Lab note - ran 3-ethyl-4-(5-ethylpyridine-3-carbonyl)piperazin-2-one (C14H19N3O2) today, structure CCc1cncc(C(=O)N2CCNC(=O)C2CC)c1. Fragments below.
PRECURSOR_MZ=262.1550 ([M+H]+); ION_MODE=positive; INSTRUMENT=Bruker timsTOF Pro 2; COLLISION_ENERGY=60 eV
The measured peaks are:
**high (> 30 %)** 77.040 79.056 106.066 107.074
**mid (5–30 %)** 78.035 80.051 93.058 134.061
**low (≤ 5 %)** 91.055 92.050 104.050 136.077
